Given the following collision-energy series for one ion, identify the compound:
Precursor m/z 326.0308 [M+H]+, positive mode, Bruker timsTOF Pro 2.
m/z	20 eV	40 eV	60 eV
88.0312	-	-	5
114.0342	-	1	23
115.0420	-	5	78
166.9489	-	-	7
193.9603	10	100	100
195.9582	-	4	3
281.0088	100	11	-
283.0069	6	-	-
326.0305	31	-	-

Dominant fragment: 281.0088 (C12H11BrFN2+) at low energy, 193.9603 (C8H5BrN+) at high energy.
fragments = 281.0088 C12H11BrFN2+; 193.9603 C8H5BrN+; 115.0420 C8H5N+; 114.0342 C8H4N+
formula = C13H13BrFN3O
smiles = N#Cc1ccc(Br)c(CN2CC(F)CC2C(N)=O)c1
